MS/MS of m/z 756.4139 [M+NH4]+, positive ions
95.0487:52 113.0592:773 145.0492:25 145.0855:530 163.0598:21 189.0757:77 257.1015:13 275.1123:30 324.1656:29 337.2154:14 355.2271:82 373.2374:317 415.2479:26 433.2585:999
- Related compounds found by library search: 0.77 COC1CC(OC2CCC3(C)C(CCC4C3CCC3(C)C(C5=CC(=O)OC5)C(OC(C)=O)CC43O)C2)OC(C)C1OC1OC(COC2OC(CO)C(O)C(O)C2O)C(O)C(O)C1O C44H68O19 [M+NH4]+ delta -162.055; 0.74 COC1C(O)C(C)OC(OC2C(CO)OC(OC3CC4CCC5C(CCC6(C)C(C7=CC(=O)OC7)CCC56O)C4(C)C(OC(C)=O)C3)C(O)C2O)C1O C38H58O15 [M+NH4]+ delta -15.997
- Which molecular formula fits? C38H58O14
- How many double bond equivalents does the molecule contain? 10
- NPClassifier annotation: Terpenoids > Steroids
- Which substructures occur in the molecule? ester, lactone, alcohol, methoxy, glycoside, steroid-type tetracycle
- SMILES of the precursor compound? COC1CC(OC2CCC3(C)C(CCC4C3CCC3(C)C(C5=CC(=O)OC5)C(OC(C)=O)CC43O)C2)OC(C)C1OC1OC(CO)C(O)C(O)C1O
- Which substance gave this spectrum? Urechitoxin
- Instrument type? Orbitrap ID-X
- Which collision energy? NCE 15%
